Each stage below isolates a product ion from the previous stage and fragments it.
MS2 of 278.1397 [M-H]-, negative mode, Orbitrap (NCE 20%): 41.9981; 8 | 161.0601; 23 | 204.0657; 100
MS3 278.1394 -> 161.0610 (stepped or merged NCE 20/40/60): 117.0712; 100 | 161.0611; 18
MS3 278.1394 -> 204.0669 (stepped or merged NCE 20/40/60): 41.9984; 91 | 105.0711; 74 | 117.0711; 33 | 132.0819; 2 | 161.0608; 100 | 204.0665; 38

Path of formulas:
C15H20NO4- -(C5H11NO2)-> C10H9O2-
C15H20NO4- -(C4H10O)-> C11H10NO3-
formula: C15H21NO4
smiles: CC(C)(C)OC(=O)NC(Cc1cccc(C)c1)C(=O)O
